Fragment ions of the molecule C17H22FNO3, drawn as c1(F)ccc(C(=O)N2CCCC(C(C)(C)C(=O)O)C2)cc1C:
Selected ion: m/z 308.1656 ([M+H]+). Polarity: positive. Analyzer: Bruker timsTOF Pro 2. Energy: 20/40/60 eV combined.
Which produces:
strong (>30%): 109.0456 [C7H6F+] 137.0406 [C8H6FO+]
medium (5-30%): 83.0294 262.1604 [C16H21FNO+] 308.1657 [C17H23FNO3+]
weak (<5%): 290.1548 [C17H21FNO2+]
Ion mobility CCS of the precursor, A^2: 170.0
